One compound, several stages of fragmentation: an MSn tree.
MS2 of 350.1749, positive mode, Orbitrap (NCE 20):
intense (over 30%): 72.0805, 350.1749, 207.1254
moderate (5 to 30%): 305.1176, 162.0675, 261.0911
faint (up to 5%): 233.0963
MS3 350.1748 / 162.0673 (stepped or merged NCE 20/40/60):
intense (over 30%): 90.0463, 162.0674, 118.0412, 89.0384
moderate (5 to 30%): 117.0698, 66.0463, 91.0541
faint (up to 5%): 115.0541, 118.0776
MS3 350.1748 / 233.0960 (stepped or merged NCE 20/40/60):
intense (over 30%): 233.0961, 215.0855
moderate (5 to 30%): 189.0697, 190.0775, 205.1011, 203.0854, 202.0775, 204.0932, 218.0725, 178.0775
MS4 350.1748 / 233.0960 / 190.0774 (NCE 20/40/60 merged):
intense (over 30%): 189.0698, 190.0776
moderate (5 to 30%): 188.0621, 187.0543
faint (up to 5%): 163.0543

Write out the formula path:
C22H24NO3+, minus C12H14NO gives C10H10O2+
C22H24NO3+, minus C5H11NO2 gives C17H13O+, minus C2H3O gives C15H10+
Selected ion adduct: [M+H]+. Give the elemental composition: C22H23NO3. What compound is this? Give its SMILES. CN(C)CCOC(=O)c1ccc(COc2cccc3ccccc23)cc1.
